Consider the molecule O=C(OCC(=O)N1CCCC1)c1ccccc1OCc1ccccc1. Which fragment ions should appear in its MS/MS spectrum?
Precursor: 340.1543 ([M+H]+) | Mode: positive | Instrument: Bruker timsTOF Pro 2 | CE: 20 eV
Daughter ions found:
mz: [91.0546,130.0867,211.0760]
intensity: [29,16,100]
label: ["C7H7+","C6H12NO2+","C14H11O2+"]
CCS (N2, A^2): 188.4
